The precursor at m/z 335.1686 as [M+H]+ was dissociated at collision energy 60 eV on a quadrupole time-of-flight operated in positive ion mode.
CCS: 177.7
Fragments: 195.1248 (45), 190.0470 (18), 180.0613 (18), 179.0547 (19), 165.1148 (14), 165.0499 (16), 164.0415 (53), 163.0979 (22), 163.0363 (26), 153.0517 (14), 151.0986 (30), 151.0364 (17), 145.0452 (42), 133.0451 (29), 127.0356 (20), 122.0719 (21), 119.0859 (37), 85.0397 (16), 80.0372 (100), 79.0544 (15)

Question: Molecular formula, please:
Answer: C17H20F2N4O
Question: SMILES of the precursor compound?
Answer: CCc1nc(N2CC(O)CC2c2ccc(F)c(F)c2)nnc1CC
